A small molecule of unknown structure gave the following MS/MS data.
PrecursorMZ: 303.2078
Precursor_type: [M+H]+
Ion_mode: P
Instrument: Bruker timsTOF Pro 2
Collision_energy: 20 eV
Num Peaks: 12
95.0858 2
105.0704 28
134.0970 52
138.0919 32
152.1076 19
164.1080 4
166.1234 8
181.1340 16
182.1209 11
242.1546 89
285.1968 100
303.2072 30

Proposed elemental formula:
C18H26N2O2
Suggested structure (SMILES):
C1CC1(C(=O)NC(C)c1ccccc1)C1(O)CCN(C)CC1
Identify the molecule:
1-(4-hydroxy-1-methylpiperidin-4-yl)-N-(1-phenylethyl)cyclopropane-1-carboxamide
